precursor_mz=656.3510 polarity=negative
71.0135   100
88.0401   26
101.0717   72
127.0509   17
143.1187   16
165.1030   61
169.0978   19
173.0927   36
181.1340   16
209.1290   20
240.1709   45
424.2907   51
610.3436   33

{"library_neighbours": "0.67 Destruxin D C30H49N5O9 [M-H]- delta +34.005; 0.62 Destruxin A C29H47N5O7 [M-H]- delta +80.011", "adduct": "[M+HCOO]-", "neutral_mass": "611.3530", "formula": "C29H49N5O9", "rdbe": "8", "groups": "lactone, lactam, alcohol, pyrrolidine", "name": "Destruxin Ed1", "smiles": "CCC(C)C1NC(=O)C2CCCN2C(=O)C(CC(O)CO)OC(=O)CCNC(=O)C(C)N(C)C(=O)C(C(C)C)N(C)C1=O", "main_genus": "Metarhizium", "instrument": "Orbitrap ID-X", "collision_energy": "stepped or merged NCE 15/20/60"}
